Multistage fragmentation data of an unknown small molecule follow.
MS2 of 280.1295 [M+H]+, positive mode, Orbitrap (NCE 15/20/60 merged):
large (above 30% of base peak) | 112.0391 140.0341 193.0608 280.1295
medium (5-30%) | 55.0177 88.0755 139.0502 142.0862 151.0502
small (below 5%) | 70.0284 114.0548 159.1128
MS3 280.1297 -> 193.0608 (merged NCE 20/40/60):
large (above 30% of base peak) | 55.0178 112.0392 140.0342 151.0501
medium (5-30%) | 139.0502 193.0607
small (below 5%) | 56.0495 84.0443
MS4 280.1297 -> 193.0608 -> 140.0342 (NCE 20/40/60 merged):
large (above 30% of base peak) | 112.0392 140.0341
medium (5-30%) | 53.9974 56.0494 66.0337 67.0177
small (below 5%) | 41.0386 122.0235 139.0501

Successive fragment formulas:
C13H18N3O4+ -(C4H9NO)-> C9H9N2O3+ -(C3H3N)-> C6H6NO3+
MolecularFormula: C13H17N3O4. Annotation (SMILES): O=C(NCCC(=O)N1CCOCC1)c1ncccc1O.
